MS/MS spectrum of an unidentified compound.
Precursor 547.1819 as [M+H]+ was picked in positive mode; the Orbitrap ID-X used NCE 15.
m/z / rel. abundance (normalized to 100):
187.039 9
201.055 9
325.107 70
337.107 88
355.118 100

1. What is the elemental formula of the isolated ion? C27H31O12+
2. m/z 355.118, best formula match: C20H19O6+
3. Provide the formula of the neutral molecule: C27H30O12
4. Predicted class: Phenylpropanoids and polyketides > 2-arylbenzofuran flavonoids
5. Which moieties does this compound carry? carboxylic acid; ester; phenol; alcohol; methoxy; benzene ring
6. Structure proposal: C1(O)(C(=O)O)CC(O)C(O)C(OC(=O)C=Cc2cc(OC)c3c(c2)C(CO)C(c2ccc(O)c(OC)c2)O3)C1
